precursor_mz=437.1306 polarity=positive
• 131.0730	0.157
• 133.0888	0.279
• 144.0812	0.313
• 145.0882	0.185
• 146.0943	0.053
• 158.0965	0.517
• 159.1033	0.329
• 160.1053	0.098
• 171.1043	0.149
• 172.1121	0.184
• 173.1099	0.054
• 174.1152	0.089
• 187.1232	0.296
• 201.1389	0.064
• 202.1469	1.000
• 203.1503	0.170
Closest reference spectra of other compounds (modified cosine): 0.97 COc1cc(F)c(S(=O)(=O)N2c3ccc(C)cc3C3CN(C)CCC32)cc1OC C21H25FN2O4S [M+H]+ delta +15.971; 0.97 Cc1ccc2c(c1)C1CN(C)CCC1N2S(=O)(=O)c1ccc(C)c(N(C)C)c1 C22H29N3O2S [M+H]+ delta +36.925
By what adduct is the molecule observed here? [M+H]+
Possible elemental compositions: C15H24ClF3N2O7 (+2.1 ppm), C21H25ClN2O4S (+2.2 ppm), C18H29ClN2O4S2 (-5.5 ppm), C13H23ClF6N2O5 (+7.7 ppm), C18H17N10O2P (-9.2 ppm); 270 CHNOPSFCl formulas within 10 ppm
Give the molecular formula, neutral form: C21H25ClN2O4S
Canonical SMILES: COc1cc(Cl)c(S(=O)(=O)N2c3ccc(C)cc3C3CN(C)CCC32)cc1OC
What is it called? (4aR,9bS)-5-(2-chloro-4,5-dimethoxybenzenesulfonyl)-2,8-dimethyl-1H,2H,3H,4H,4aH,5H,9bH-pyrido[4,3-b]indole
Which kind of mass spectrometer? Bruker timsTOF Pro 2
Collision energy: 40 eV
CCS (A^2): 199.2
